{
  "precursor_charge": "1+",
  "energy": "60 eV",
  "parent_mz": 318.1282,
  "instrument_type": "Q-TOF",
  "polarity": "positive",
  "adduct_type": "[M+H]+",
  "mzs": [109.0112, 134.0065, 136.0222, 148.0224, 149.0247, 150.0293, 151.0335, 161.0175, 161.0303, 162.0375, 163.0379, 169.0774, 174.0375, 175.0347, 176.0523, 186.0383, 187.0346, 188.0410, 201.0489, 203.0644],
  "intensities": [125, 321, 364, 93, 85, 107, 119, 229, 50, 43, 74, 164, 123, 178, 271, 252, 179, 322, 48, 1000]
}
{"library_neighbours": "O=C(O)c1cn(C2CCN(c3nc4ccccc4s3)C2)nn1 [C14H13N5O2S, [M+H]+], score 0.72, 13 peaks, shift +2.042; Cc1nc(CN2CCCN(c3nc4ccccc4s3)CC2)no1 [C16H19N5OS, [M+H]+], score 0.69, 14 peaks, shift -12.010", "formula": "C16H19N3O2S", "smiles": "O=C(C1CCCN1c1nc2ccccc2s1)N1CCOCC1"}
